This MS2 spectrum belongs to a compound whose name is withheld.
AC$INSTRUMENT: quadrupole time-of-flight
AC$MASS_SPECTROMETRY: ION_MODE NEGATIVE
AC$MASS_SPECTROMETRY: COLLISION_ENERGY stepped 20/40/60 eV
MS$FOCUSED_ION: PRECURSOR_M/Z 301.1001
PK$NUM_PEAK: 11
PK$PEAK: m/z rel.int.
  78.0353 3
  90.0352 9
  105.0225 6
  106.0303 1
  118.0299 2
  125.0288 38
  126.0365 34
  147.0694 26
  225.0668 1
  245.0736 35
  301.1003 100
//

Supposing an [M-H]- ion, M works out to 301.1001 + 1.0073 = 302.1074 Da.
Candidate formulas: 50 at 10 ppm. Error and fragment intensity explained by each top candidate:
C9H15FN8OS +0.1 ppm, 100%
C16H15FN2O3 +2.3 ppm, 100%
C12H14N8S +3.8 ppm, 100%
C19H14N2O2 +6.1 ppm, 100%
C9H12F2N8O2 +7.4 ppm, 100%
Tie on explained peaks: C16H15FN2O3 vs C12H14N8S. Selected C16H15FN2O3 at +2.3 ppm, RDBE 10.
Peak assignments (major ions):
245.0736 C13H10FN2O2-, loss of C3H4O
147.0694 C9H9NO-, loss of C7H5FNO2
126.0365 C6H5FNO-, loss of C10H9NO2
125.0288 C6H4FNO-, loss of C10H10NO2
105.0225 C6H3NO-, loss of C10H11FNO2
90.0352 C6H4N-, loss of C10H10FNO3
78.0353 C5H4N-, loss of C11H10FNO3
Proposed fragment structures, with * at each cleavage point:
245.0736 *Nc1cccc(C(=O)Nc2ccc(O)cc2F)c1
147.0694 *c1cccc(NC(=O)CC)c1
126.0365 *Nc1ccc(O)cc1F
125.0288 *Nc1ccc(O)cc1F
Assigned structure CCC(=O)Nc1cccc(C(=O)Nc2ccc(O)cc2F)c1; molecular formula C16H15FN2O3.
